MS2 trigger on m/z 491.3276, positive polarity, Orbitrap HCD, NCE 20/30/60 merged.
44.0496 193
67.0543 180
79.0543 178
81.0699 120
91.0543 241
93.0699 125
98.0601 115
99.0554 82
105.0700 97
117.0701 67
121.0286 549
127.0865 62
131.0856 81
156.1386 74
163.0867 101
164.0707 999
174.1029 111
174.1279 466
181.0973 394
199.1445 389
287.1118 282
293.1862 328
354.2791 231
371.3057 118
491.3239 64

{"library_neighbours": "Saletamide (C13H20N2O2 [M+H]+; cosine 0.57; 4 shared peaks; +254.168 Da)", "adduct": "[M+H]+", "formula": "C31H42N2O3", "rdbe": "12", "class": "Benzenoids > Benzene and substituted derivatives > Benzoic acids and derivatives", "smiles": "CCC=CCC=CCC=CCC=CCC=CCC=CCCC(=O)NCCNC(=O)c1ccccc1O", "name": "Edasalonexent"}
